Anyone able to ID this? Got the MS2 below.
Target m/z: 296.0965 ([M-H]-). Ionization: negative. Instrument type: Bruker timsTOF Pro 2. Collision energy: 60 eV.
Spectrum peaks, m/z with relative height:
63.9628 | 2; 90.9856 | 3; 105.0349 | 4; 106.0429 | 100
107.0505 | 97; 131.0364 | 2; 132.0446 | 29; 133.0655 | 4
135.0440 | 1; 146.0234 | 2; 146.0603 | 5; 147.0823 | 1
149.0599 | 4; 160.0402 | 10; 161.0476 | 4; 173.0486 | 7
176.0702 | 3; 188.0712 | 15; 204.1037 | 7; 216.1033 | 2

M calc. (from [M-H]-): 296.0965 + 1.0073 = 297.1038 Da
32 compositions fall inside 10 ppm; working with C14H19NO4S (+1.0 ppm; RDBE 6).
Taking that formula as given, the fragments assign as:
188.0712 C11H10NO2-, loss of C3H8O2S
160.0402 C9H6NO2-, loss of C5H12O2S
132.0446 C8H6NO-, loss of C6H12O3S
107.0505 C7H7O-, loss of C7H11NO3S
106.0429 C7H6O-, loss of C7H12NO3S
Fragment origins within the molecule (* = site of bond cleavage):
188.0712 *CCN(C*)C(=O)c1ccc(C)c(O)c1
107.0505 *c1ccc(C)c(O)c1
106.0429 *c1ccc(C)c(O)c1
Verdict: 4-(3-hydroxy-4-methylbenzoyl)-2,2-dimethyl-1lambda6-thiomorpholine-1,1-dione, formula C14H19NO4S, SMILES Cc1ccc(C(=O)N2CCS(=O)(=O)C(C)(C)C2)cc1O.
